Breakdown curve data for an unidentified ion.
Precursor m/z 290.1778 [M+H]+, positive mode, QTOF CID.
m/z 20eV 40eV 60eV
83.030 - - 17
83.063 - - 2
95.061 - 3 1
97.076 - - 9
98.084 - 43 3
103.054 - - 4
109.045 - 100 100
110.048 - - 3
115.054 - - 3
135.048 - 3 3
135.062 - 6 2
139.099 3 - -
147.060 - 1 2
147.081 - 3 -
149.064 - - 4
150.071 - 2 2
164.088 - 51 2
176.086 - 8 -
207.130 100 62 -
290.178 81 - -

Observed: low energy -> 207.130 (C12H16FN2+) base peak; high energy -> 109.045 (C7H6F+) base peak.
1. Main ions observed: 207.130 C12H16FN2+, 164.088 C10H11FN+, 109.045 C7H6F+, 98.084 C5H10N2+
2. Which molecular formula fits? C15H20FN5
3. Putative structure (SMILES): Cc1nc(CN2CCN(Cc3cccc(F)c3)CC2)n[nH]1
4. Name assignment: 1-[(3-fluorophenyl)methyl]-4-[(5-methyl-1H-1,2,4-triazol-3-yl)methyl]piperazine
